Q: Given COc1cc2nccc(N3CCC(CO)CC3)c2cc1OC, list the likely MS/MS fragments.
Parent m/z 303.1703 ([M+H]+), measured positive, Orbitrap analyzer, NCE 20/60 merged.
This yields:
# low (<5%)
114.0912 [C6H12NO+],189.0656 [C10H9N2O2+],190.0495,215.0814 [C12H11N2O2+],229.0971 [C13H13N2O2+],257.1282 [C15H17N2O2+],288.1468 [C16H20N2O3+]
# mid (5-30%)
175.0628 [C10H9NO2+],259.1440 [C15H19N2O2+],287.1390 [C16H19N2O3+]
# high (>30%)
303.1701 [C17H23N2O3+]
